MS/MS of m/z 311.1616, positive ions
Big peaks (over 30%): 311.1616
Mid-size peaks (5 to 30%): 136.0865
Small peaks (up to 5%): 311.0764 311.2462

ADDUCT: [M+H]+
NEUTRAL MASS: 310.1542
FORMULA: C16H18N6O
SMILES: Cc1cncnc1N1CCN(c2cccc3[nH]c(=O)[nH]c23)CC1
INSTRUMENT: Orbitrap ID-X
COLLISION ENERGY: NCE 20%
